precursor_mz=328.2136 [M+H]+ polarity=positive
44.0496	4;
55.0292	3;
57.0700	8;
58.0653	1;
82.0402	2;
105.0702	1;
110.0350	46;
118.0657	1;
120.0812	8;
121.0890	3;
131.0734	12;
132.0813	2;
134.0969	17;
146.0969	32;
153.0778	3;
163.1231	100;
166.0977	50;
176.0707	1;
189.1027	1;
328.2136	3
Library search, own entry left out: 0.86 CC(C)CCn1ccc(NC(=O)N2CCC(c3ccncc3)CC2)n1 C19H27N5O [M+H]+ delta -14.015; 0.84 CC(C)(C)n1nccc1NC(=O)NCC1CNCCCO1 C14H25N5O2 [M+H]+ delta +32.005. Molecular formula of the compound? C18H25N5O. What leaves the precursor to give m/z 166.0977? C10H14N2. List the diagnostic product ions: 57.0700 = butyl cation. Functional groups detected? aniline nitrogen, urea, benzene ring, pyrazole. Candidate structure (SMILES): n1cc(NC(=O)N2CCN(C)c3ccccc3C2)cn1C(C)(C)C. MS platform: Orbitrap ID-X. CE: stepped or merged NCE 15/20/60.
